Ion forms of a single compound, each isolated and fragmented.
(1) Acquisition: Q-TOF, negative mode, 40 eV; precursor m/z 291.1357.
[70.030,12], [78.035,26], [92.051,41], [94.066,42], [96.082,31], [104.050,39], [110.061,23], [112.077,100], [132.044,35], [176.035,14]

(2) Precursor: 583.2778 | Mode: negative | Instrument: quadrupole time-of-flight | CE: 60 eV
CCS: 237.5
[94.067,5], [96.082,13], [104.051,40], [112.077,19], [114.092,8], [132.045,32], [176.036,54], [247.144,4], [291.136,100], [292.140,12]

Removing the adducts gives 292.1430 from 291.1357 as [M-H]-, 292.1425 from 583.2778 as [2M-H]-.
Neutral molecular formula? C15H20N2O4
Formula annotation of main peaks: from the [M-H]- precursor, 132.044 C8H6NO-, 112.077 C6H10NO-, 104.050 C7H6N-, 94.066 C6H8N-, 92.051 C6H6N-
Structure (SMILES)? CC1CC(O)CN(C(=O)NCc2cccc(C(=O)O)c2)C1
